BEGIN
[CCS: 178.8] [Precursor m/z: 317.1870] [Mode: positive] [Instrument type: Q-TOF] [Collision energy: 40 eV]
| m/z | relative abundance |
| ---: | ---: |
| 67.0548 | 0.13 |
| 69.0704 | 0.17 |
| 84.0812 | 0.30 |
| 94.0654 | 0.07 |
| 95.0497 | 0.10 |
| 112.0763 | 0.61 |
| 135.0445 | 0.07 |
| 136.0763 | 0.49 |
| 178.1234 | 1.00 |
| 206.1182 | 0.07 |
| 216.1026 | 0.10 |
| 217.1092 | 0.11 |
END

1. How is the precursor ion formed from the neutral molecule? [M+H]+
2. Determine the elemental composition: C18H24N2O3
3. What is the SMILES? COc1ccc2c(c1)CCCCN2C(=O)C1CCCCC(=O)N1
4. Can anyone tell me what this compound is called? 7-(7-methoxy-2,3,4,5-tetrahydro-1H-1-benzazepine-1-carbonyl)azepan-2-one
